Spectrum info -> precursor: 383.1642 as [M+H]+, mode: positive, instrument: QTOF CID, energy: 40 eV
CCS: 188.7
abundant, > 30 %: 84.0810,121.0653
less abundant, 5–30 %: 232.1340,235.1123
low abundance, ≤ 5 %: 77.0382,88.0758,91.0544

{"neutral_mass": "382.1562", "precursor_ion": "C18H27N2O5S+", "fragments": "232.1340 C14H18NO2+, 121.0653 C8H9O+, 84.0810 C5H10N+", "diagnostic_ions": "121.0653 = methoxybenzyl; 84.0810 = tetrahydropyridinium (piperidine type)", "formula": "C18H26N2O5S", "rdbe": "7", "groups": "amide, methoxy, sulfonamide, benzene ring, piperidine, morpholine", "smiles": "COc1ccc(CC(=O)N2CCCC(S(=O)(=O)N3CCOCC3)C2)cc1", "name": "2-(4-methoxyphenyl)-1-[3-(morpholine-4-sulfonyl)piperidin-1-yl]ethan-1-one"}
